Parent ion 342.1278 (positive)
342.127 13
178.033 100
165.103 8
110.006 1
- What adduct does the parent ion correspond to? [M+H]+
- What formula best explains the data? C18H19N3O2S
- Can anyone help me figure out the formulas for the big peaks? 178.033 C9H8NOS+, 165.103 C9H13N2O+
- Give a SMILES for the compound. C(c1nc(-c2ccsc2)oc1C)N(C)Cc1cccc(C(N)=O)c1
- Instrument: Bruker timsTOF Pro 2
- CE: 20 eV
- Collision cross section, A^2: 178.4
